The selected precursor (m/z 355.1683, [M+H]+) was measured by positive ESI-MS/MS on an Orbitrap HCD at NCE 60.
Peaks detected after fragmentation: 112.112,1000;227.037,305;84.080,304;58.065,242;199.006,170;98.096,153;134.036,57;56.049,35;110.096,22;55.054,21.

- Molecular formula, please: C17H26N2O4S
- Enter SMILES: CCN1CCCC1CNC(=O)c1cc(S(=O)(=O)CC)ccc1OC
- Compound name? Sultopride
